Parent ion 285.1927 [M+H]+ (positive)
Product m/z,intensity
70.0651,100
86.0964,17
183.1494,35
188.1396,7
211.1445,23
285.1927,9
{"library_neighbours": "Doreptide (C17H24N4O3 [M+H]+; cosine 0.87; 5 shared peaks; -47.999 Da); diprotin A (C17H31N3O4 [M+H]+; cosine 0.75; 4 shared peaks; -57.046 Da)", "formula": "C13H24N4O3", "diagnostic_ions": "86.0964 = leucine/isoleucine immonium, 70.0651 = pyrrolinium (proline/pyrrolidine immonium)", "rdbe": "4", "name": "Melanostatin", "smiles": "CC(C)CC(NC(=O)C1CCCN1)C(=O)NCC(N)=O", "reported_from": "Streptomyces clavifer", "instrument": "Orbitrap ID-X, MSn scans merged into one pseudo-MS2", "collision_energy": "stepped or merged NCE 15/20/30/40/60"}
